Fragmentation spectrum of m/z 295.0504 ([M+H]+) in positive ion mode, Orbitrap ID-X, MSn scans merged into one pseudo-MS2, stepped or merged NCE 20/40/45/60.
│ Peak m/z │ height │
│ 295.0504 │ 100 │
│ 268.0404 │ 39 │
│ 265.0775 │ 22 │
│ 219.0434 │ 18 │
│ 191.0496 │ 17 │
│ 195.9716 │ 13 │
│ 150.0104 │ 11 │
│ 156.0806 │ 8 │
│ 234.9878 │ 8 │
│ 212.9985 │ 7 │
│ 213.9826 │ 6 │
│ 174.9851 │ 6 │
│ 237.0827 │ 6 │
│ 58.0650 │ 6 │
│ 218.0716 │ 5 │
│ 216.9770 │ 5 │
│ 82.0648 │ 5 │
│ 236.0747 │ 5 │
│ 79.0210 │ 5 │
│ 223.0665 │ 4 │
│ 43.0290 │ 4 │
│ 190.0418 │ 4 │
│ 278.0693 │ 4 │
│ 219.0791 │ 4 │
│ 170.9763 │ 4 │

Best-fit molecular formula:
C13H12Cl2N4
Assigned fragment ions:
219.0434 C10H8ClN4+, 58.0650 C3H8N+
Which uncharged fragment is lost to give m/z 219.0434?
C3H5Cl
Identify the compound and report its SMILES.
Clc1cccc(-c2cc(NC3CC3)nc(N)n2)c1Cl
